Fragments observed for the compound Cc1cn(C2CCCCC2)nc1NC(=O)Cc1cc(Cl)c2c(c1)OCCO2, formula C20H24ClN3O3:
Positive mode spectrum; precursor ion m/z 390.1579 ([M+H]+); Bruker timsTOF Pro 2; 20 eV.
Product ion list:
183.0217 : 60 <C9H8ClO2+>, 290.0702 : 68, 308.0804 : 999 <C14H15ClN3O3+>, 390.1585 : 443 <C20H25ClN3O3+>
